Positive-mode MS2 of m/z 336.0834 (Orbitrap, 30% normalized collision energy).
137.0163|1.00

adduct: [M+H]+
candidate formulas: C15H17N3O2S2 (-0.3 ppm), C8H19Cl2N5O5 (-0.6 ppm), C12H21ClF3NS2 (+1.6 ppm), C11H17ClF3NO5 (+4.1 ppm), C9H15Cl2N9O (-4.6 ppm); 44 CHNOPSFCl formulas within 5 ppm
formula: C15H17N3O2S2
precursor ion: C15H18N3O2S2+
smiles: Cc1cc(C)c(S(=O)(=O)NCc2cn3ccsc3n2)c(C)c1
